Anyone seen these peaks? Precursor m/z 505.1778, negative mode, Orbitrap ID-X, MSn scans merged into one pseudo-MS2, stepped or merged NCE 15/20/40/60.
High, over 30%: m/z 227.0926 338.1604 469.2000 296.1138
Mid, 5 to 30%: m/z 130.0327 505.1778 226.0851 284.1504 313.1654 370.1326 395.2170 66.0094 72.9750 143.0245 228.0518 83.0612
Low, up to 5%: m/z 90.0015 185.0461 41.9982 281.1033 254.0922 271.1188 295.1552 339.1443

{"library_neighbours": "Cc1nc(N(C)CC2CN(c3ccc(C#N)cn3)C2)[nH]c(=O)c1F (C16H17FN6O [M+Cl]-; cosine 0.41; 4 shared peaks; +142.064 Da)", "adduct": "[M+Cl]-", "neutral_mass": "470.2100", "candidate_formulas": "C12H32F2N8O7S (+0.3 ppm), C23H30N6O3S (-3.4 ppm), C14H32FN10O3PS (-3.7 ppm); 108 CHNOPSFCl formulas within 5 ppm", "formula": "C23H30N6O3S", "precursor_ion": "C23H30ClN6O3S-", "fragments": "296.1138 C15H14N5O2-; 281.1033 C15H13N4O2-; 130.0327 C5H8NOS-; 90.0015 C2H4NOS-; 72.9750 C2HOS-; 41.9982 CNO-", "smiles": "CCCn1c(=O)c2ccc(C(=O)NC3CCCC3)cc2n2c(SCC(=O)NC(C)C)nnc12"}
